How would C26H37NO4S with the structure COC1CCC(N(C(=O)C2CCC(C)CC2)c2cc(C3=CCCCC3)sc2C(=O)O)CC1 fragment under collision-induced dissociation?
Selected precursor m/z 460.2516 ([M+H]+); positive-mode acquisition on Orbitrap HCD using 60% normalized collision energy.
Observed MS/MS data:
>30%: m/z 268.116 [C17H18NS+]; 111.080 [C7H11O+]; 81.070 [C6H9+]; 206.064 [C11H12NOS+]; 286.127 [C17H20NOS+]; 300.142 [C18H22NOS+]; 258.095 [C15H16NOS+]; 240.085; 79.054 [C6H7+]
5-30%: m/z 244.079 [C14H14NOS+]; 258.131 [C16H20NS+]; 165.073 [C10H13S+]; 272.111 [C16H18NOS+]; 242.100 [C15H16NS+]; 55.054 [C4H7+]; 232.079 [C13H14NOS+]
